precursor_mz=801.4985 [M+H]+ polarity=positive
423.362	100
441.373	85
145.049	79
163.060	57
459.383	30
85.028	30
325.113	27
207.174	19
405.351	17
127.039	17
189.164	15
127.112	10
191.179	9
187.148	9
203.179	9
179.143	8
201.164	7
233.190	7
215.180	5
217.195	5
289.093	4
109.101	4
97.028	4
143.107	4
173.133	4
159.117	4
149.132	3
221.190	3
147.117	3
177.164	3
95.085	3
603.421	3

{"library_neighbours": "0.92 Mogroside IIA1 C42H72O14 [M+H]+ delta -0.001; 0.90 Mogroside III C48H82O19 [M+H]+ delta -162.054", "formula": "C42H72O14", "rdbe": "7", "groups": "alcohol, glycoside, steroid-type tetracycle", "smiles": "CC(CCC(OC1OC(CO)C(O)C(O)C1OC1OC(CO)C(O)C(O)C1O)C(C)(C)O)C1CCC2(C)C3CC=C4C(CCC(O)C4(C)C)C3(C)C(O)CC12C", "name": "Mogroside II-A", "instrument": "Orbitrap ID-X", "collision_energy": "NCE 20%"}
